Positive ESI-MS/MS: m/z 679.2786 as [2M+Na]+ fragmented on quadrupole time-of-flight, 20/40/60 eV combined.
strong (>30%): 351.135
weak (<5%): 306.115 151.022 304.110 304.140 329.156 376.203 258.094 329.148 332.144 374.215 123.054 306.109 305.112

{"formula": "C15H24N2O4S", "precursor_ion": "C30H48N4NaO8S2+", "groups": "amide; methoxy; sulfonamide; benzene ring", "smiles": "c1(OC)ccc(S(=O)(=O)NC(CC(C)C)C(=O)N(C)C)cc1"}
